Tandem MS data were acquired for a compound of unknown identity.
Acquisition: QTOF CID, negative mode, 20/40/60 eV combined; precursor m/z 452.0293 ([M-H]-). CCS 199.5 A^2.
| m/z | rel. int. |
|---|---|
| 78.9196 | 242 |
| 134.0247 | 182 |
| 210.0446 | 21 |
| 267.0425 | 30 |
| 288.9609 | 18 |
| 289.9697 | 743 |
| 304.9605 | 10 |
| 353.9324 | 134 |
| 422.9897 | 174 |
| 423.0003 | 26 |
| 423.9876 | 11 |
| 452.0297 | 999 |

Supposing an [M-H]- ion, M works out to 452.0293 + 1.0073 = 453.0366 Da.
Allowing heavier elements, C18H20BrN3O4S fits at +1.7 ppm (RDBE 10).
Annotated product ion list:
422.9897 C16H14BrN3O4S-, loss of C2H5
289.9697 C12H7BrN2O2-, loss of C6H12NO2S
78.9196 Br-, loss of C18H19N3O4S; bromide
Which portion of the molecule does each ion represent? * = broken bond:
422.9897 *Oc1ccc(NC(=O)c2cncc(Br)c2)cc1S(=O)(=O)N1CCCC1
289.9697 *Oc1ccc(NC(=O)c2cncc(Br)c2)cc1*
The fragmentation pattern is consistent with CCOc1ccc(NC(=O)c2cncc(Br)c2)cc1S(=O)(=O)N1CCCC1, formula C18H20BrN3O4S.
